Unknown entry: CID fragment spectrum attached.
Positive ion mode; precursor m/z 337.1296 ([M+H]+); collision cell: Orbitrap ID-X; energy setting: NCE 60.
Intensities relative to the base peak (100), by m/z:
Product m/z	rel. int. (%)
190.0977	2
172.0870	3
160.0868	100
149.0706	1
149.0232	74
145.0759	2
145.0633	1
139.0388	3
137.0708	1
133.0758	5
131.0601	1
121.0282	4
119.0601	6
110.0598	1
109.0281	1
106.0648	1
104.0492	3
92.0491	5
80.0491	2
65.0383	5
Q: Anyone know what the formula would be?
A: C18H16N4O3
Q: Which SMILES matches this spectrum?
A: Cc1cc2ncc3c(n2n1)CCN(C(=O)c1ccc2c(c1)OCO2)C3
